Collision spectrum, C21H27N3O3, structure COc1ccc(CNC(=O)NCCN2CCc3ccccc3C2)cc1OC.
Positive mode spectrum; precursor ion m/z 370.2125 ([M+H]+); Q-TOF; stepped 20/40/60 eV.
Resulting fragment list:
[151.076, 100][C9H11O2+] [370.214, 37][C21H28N3O3+] [177.139, 30][C11H17N2+] [203.119, 29][C12H15N2O+] [160.113, 24][C11H14N+] [107.050, 11][C7H7O+] [99.056, 9][C4H7N2O+] [237.124, 5][C12H17N2O3+] [91.054, 4][C7H7+] [135.045, 3][C8H7O2+] [117.070, 3][C9H9+] [119.086, 3][C9H11+] [134.097, 3][C9H12N+] [136.052, 2].
CCS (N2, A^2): 191.8
